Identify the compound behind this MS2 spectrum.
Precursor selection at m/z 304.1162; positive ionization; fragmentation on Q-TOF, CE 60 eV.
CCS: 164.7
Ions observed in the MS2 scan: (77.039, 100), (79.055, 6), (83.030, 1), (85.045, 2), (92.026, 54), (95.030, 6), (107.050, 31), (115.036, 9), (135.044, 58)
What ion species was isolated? [M+H]+
Neutral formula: C14H16F3NO3
Groups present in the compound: amide, alcohol, methoxy, benzene ring, piperidine, trifluoromethyl
Assigned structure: C1CN(C(=O)c2ccc(OC)cc2)CCC1(O)C(F)(F)F
